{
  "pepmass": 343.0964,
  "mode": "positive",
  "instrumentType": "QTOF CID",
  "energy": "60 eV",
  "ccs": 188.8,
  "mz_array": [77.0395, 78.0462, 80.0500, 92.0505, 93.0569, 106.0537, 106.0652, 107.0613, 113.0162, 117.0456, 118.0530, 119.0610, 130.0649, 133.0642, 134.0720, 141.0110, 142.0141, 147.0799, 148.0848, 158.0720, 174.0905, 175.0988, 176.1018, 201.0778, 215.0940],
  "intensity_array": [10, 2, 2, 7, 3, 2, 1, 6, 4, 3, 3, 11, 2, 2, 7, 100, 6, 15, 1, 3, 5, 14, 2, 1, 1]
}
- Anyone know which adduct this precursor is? [M+H]+
- Formula: C17H15ClN4O2
- Can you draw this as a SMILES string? Cc1nc(-c2cccc(NC(=O)Cc3ccc(O)cc3Cl)c2)n[nH]1
